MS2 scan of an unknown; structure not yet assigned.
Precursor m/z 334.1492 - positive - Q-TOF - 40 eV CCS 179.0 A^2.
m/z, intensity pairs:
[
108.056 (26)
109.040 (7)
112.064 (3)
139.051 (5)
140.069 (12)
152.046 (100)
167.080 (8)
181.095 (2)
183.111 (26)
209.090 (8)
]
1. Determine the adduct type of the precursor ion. [M+H]+
2. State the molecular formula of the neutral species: C13H18F3N5O2
3. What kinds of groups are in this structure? methoxy; tertiary amine; urea; piperazine; pyrimidine; trifluoromethyl
4. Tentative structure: COc1nccc(NC(=O)N2CCN(C(C)C(F)(F)F)CC2)n1
